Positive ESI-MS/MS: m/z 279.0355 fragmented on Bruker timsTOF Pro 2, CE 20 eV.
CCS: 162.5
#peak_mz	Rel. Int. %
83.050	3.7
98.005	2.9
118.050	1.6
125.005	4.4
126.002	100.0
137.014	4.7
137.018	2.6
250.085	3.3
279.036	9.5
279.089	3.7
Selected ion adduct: [M+H-CH3OH]+. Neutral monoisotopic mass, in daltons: 310.0543. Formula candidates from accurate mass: C14H15ClN2O2S (+0.5 ppm), C6H14Cl2F2N6O2 (+6.8 ppm), C9H7FN8O4 (-9.6 ppm); 81 CHNOPSFCl formulas within 10 ppm. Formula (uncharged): C14H15ClN2O2S. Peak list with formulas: 126.002 C5H4NOS+. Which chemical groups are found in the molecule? amide; methoxy; benzene ring; thiazole; aryl chloride. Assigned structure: COCC(NC(=O)c1scnc1C)c1ccc(Cl)cc1.
